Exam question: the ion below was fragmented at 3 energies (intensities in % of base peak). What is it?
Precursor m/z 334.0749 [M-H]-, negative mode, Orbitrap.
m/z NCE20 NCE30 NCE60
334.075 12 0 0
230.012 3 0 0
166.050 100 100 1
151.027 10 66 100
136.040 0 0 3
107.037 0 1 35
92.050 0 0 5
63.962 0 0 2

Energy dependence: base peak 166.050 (C8H8NO3-) at low CE -> 151.027 (C7H5NO3-) at high CE.
1. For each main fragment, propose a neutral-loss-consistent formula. 166.050 C8H8NO3-, 151.027 C7H5NO3-, 107.037 C6H5NO-
2. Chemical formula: C16H17NO5S
3. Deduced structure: COc1ccc(C(=O)O)cc1NS(=O)(=O)CCc1ccccc1
4. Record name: 4-methoxy-3-(2-phenylethanesulfonamido)benzoic acid
